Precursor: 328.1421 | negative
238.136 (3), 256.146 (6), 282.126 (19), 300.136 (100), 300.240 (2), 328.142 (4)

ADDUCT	[M-H]-
NEUTRAL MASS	329.1488
FORMULA	C16H19N5O3
PRECURSOR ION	C16H18N5O3-
SMILES	O=C(O)CCC1CCCCN1C(=O)c1cccc(-n2cnnn2)c1
INSTRUMENT	Bruker timsTOF Pro 2
COLLISION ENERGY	20 eV
CCS	174.6
